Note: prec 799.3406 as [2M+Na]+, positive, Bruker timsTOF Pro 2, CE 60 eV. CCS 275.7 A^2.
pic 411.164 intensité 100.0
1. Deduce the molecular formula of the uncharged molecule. C19H24N4O5
2. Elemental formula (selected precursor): C38H48N8NaO10+
